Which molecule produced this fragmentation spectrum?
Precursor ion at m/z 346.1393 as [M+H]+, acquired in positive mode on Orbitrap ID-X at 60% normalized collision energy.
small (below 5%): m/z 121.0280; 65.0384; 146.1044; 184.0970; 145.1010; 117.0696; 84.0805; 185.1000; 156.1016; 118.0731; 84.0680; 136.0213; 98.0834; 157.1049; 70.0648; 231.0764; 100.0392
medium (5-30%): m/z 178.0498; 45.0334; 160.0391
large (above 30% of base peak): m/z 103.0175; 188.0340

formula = C17H19N3O5
smiles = COCC(=O)N1CCN(C(=O)c2ccc3c(c2)C(=O)N(C)C3=O)CC1
